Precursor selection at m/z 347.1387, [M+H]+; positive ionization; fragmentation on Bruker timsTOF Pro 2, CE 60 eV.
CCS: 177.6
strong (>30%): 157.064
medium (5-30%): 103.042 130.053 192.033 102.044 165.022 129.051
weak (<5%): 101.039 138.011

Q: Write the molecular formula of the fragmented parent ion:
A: C16H20ClN6O+
Q: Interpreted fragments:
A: 192.033 C9H7ClN3+, 103.042 C7H5N+
Q: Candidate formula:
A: C16H19ClN6O
Q: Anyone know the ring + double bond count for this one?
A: 10
Q: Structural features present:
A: tertiary amine; urea; benzene ring; piperidine; aryl chloride
Q: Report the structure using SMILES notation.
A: CN1C(=O)NC2CN(Cc3ccc(Cl)cc3-n3cncn3)CCC21
